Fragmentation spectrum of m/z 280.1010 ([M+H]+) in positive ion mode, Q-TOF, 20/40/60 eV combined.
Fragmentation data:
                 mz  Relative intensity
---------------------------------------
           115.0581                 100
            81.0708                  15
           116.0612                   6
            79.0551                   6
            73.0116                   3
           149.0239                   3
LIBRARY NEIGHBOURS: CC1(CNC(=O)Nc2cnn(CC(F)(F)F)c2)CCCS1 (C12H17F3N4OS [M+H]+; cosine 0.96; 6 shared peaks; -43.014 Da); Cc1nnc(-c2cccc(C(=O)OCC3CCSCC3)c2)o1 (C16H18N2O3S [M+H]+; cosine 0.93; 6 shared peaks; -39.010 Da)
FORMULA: C14H17NO3S
SMILES: CC1(CNC(=O)c2cccc(C(=O)O)c2)CCCS1
NAME: 3-{[(2-methylthiolan-2-yl)methyl]carbamoyl}benzoic acid
